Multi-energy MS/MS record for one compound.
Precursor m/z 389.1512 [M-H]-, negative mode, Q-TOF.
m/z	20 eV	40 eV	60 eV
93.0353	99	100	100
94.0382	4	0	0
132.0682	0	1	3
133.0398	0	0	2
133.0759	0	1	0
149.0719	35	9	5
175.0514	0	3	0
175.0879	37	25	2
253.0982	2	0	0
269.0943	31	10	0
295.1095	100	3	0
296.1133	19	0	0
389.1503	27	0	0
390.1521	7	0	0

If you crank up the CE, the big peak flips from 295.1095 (C17H15N2O3-) to 93.0353 (C6H5O-).
Question: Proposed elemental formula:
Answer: C23H22N2O4
Question: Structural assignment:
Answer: CC(=O)Nc1ccc(NC(=O)c2ccccc2OCCOc2ccccc2)cc1
Question: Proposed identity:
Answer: N-(4-acetamidophenyl)-2-(2-phenoxyethoxy)benzamide
